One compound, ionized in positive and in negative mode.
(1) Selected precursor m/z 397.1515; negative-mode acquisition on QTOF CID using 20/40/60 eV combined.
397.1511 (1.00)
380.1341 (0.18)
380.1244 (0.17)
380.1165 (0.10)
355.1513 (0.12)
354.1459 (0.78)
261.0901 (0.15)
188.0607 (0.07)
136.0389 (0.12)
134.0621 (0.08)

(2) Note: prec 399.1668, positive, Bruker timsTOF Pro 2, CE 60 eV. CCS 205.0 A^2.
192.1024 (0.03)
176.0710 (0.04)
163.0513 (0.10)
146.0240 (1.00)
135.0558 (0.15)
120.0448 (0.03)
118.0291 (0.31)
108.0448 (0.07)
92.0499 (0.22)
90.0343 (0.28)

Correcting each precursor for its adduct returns 398.1588 from 397.1515 as [M-H]-; 398.1595 from 399.1668 as [M+H]+.
Which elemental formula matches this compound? C20H22N4O5. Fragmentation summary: from the [M+H]+ precursor, 146.0240 C8H4NO2+, 135.0558 C7H7N2O+, 118.0291 C7H4NO+, 92.0499 C6H6N+, 90.0343 C6H4N+. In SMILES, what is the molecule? C(=O)(NC1CCN(c2cc(OC)cc(OC)c2)C1=O)c1cccc(NC(N)=O)c1.
